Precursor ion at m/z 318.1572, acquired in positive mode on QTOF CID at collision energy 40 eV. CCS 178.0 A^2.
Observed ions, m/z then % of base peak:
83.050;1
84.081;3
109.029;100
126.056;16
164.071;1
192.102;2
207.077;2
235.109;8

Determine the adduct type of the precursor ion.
[M+H]+
Which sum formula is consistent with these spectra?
C15H19N5O3
Proposed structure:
C1CC(NC(=O)c2ccc(C)o2)CCN1C(=O)Nc1cn[nH]c1
